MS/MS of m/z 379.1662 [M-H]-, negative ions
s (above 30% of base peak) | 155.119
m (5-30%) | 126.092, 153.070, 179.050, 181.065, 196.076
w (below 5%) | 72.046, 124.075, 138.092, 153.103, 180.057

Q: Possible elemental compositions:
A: C22H24N2O4 (-0.3 ppm), C19H25FN2O5 (-3.4 ppm), C12H23ClF2N10 (-7.6 ppm); 82 CHNOPSFCl formulas within 10 ppm
Q: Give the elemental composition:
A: C22H24N2O4
Q: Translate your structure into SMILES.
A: CNC(=O)CC1CCN(C(=O)c2ccccc2-c2ccccc2C(=O)O)CC1
Q: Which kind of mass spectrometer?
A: Bruker timsTOF Pro 2
Q: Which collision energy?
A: 40 eV
Q: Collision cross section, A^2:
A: 186.5
